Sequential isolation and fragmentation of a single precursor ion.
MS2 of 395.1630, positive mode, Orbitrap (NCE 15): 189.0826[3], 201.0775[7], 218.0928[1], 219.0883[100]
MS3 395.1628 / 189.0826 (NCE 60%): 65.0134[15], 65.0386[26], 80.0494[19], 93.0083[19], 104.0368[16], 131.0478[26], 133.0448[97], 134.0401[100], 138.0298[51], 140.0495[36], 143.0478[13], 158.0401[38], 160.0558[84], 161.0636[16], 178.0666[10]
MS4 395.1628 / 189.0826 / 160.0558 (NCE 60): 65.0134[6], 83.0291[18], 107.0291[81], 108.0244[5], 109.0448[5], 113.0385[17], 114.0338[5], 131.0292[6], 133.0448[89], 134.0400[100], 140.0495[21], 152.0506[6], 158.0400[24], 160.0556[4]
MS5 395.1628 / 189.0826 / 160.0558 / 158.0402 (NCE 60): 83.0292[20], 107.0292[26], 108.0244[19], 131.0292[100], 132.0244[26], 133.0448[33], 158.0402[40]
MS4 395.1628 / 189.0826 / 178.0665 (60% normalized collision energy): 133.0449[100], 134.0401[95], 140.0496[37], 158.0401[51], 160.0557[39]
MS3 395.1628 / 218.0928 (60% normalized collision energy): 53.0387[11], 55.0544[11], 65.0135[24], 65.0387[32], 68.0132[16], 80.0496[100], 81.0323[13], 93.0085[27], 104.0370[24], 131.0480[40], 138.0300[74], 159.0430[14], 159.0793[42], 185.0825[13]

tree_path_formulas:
C20H20FN6O2+, minus C9H10N4O2 gives C11H10FN2+, minus CH3N gives C10H7FN+, minus H2 gives C10H5FN+
adduct	[M+H]+
formula	C20H19FN6O2
class	Haloquinolines
smiles	O=C(NO)c1cnc(N2CC3C(C2)C3NCc2ccc3cc(F)ccc3n2)nc1
name	Nanatinostat
